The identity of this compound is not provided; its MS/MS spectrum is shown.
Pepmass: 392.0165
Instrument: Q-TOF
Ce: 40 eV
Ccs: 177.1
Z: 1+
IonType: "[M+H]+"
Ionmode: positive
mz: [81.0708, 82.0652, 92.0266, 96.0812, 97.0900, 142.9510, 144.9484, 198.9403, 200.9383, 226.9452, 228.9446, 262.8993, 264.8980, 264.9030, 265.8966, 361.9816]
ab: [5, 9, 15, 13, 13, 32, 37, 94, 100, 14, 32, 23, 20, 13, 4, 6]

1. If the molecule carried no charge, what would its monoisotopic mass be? 391.0089
2. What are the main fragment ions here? 198.9403 C7H4BrO2+; 97.0900 C6H11N+; 92.0266 C6H4O+
3. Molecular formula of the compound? C14H18BrNO5S
4. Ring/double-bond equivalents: 6
5. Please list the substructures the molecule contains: carboxylic acid, methoxy, sulfonamide, benzene ring, piperidine, aryl bromide
6. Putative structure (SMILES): COC1CN(S(=O)(=O)c2ccc(C(=O)O)c(Br)c2)CCC1C
